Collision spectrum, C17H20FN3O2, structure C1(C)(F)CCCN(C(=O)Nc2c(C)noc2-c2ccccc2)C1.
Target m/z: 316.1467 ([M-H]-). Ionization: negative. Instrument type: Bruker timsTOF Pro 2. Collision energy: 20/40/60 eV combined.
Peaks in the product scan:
131.038: 100 | 296.140: 67 "C17H18N3O2-" | 316.146: 27 "C17H19FN3O2-" | 255.113: 19 "C15H15N2O2-" | 172.064: 18 "C10H8N2O-" | 252.150: 8 "C16H18N3-" | 200.057: 7 "C11H8N2O2-" | 275.121: 4 "C15H16FN2O2-" | 184.088: 3 "C11H10N3-" | 171.057: 3
